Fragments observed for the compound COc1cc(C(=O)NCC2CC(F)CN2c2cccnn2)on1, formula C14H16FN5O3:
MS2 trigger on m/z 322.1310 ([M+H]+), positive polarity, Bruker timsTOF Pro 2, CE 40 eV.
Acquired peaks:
[160.088,100]
[180.094,93]
[126.019,22]
[132.058,9]
[120.058,8]
[223.100,8]
[133.077,6]
[98.024,5]
CCS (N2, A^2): 172.7
